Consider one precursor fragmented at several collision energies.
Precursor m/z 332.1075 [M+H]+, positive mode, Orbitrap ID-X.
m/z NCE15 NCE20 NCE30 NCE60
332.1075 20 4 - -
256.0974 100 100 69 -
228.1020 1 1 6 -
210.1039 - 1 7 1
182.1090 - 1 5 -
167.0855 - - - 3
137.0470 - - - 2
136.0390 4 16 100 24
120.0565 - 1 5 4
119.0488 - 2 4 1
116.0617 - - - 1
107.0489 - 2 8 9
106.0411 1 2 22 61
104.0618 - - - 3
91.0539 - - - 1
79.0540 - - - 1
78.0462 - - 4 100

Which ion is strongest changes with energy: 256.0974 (C15H14NO3+) at the low end, 78.0462 (C6H6+) at the high end.
Formula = C16H17N3O3S
Class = Nitrobenzenes
Smiles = c1(OCc2ccc([N+](=O)[O-])cc2)ccc(CCSC(=N)N)cc1
